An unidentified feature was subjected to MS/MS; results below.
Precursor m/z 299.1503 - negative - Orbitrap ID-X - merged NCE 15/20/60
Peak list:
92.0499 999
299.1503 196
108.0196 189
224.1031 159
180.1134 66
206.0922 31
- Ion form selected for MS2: [M-H]-
- Elemental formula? C16H20N4O2
- In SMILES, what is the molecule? O=C(Nc1ccccc1)Nc1cnn(CC2CCOCC2)c1
